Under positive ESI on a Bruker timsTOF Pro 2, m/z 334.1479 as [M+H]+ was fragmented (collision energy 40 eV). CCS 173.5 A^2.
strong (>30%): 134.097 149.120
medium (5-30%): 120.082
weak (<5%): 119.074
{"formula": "C18H23NO3S", "smiles": "CCc1cccc(CC)c1NS(=O)(=O)c1cc(C)ccc1OC"}
